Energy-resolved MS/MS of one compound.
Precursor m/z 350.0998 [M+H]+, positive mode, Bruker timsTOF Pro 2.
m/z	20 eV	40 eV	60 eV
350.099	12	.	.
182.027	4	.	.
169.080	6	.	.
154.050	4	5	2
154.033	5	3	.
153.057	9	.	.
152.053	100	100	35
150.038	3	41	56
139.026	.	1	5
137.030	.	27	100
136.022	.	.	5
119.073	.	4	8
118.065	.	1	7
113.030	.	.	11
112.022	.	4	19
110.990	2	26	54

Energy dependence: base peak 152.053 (C8H10NS+) at low CE -> 137.030 (C7H7NS+) at high CE.
{"formula": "C16H19N3O2S2", "name": "N-[cyclopropyl(4-methyl-1,3-thiazol-2-yl)methyl]-2-[(thiophen-2-yl)formamido]propanamide", "smiles": "Cc1csc(C(NC(=O)C(C)NC(=O)c2cccs2)C2CC2)n1"}
